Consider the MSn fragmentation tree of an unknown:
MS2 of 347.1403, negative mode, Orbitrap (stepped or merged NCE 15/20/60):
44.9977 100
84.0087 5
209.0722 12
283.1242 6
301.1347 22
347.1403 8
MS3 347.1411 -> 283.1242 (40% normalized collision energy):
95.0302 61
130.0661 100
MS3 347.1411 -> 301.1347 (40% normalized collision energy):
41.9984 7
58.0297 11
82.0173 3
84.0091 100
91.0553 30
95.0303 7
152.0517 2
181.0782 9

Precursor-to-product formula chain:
C18H20FN2O4- -(CH4O3)-> C17H16FN2O-
C18H20FN2O4- -(CH2O2)-> C17H18FN2O2-
ADDUCT: [M+HCOO]-
FORMULA: C17H19FN2O2
SMILES: O=C(NCc1ccc(F)cc1)NCC(O)Cc1ccccc1
